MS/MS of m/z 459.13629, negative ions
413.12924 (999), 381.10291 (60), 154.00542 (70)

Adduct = [M+HCOO]-
Neutral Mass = 414.1380
Candidate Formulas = C19H27ClN2O4S (+0.2 ppm), C16H25ClF2N2O6 (+2.8 ppm), C12H23F5N4O4S (+5.0 ppm); 93 CHNOPSFCl formulas within 5 ppm
Formula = C19H27ClN2O4S
Smiles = COC(=O)C(CCSC)NC(=O)C(CC(C)C)NC(=O)c1ccc(Cl)cc1
Instrument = Orbitrap ID-X
Collision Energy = NCE 15
